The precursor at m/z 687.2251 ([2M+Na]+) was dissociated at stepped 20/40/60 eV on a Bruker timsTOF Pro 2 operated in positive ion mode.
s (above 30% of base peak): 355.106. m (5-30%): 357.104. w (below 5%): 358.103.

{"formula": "C15H19F3N2OS", "precursor_ion": "C30H38F6N4NaO2S2+"}
